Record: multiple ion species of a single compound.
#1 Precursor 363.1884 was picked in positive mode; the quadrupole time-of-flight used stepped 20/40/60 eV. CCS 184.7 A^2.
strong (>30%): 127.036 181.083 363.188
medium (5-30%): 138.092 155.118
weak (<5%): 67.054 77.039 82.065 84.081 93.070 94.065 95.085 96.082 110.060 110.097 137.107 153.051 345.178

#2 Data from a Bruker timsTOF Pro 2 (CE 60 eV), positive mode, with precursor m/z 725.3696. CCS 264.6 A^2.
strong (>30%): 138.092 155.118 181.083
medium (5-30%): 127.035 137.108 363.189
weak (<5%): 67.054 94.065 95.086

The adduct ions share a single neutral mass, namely 362.1811 from 363.1884 as [M+H]+, 362.1812 from 725.3696 as [2M+H]+.
Determine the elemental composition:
C20H24F2N2O2
Give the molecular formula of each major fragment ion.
from the [M+H]+ precursor, 181.083 C11H11F2+, 155.118 C8H15N2O+, 138.092 C8H12NO+, 127.036 C7H5F2+, 82.065 C5H8N+
Which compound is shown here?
1-(3,5-difluorophenyl)-N-{6-oxo-5-azaspiro[3.5]nonan-9-yl}cyclopentane-1-carboxamide
Write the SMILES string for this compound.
Fc1cc(F)cc(C2(C(=O)NC3CCC(=O)NC34CCC4)CCCC2)c1
